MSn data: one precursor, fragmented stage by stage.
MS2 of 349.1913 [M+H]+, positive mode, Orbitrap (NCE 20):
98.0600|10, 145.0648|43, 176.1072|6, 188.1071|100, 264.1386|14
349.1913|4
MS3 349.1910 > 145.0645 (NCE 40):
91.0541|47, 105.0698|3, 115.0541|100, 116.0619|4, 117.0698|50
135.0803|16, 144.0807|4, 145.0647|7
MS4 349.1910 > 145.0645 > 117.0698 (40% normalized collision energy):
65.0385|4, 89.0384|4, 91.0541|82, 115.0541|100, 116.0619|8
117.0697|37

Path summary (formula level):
C22H25N2O2+ -(C12H16N2O)-> C10H9O+ -(CO)-> C9H9+
Question: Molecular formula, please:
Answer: C22H24N2O2
Question: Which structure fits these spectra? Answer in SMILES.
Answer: O=C(NCc1ccc(CN2CCCC2=O)cc1)c1cccc2c1CCC2
